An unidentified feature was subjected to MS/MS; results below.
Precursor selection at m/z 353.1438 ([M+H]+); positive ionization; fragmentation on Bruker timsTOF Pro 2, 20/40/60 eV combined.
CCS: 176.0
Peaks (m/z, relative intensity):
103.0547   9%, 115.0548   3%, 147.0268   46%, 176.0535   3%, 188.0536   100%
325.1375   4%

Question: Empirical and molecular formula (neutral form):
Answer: C19H20N4OS
Question: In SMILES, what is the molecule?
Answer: C#CCCC1(CCC(=O)NCc2cccc(-c3csc(C)n3)c2)N=N1
Question: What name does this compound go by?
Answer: 3-[3-(but-3-yn-1-yl)-3H-diazirin-3-yl]-N-{[3-(2-methyl-1,3-thiazol-4-yl)phenyl]methyl}propanamide
